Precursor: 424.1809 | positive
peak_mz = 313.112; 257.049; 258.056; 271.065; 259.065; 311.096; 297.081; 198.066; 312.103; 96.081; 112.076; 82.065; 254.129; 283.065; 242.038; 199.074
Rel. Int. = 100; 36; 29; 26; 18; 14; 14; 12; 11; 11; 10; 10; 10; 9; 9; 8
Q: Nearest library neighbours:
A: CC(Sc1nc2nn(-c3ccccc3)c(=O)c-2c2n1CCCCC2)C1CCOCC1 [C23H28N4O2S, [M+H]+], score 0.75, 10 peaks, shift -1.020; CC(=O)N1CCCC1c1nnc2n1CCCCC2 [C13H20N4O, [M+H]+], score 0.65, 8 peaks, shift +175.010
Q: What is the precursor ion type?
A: [M+H]+
Q: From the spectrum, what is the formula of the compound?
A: C22H25N5O2S
Q: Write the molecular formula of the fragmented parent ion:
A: C22H26N5O2S+
Q: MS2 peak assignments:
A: 313.112 C16H17N4OS+, 271.065 C13H11N4OS+, 257.049 C12H9N4OS+
Q: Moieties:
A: lactam, thioether, benzene ring, pyrazole, pyrimidine
Q: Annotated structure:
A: O=C1CCC(CSc2nc3nn(-c4ccccc4)c(=O)c-3c3n2CCCCC3)CN1
Q: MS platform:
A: Bruker timsTOF Pro 2
Q: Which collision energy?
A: 60 eV
Q: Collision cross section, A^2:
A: 199.7
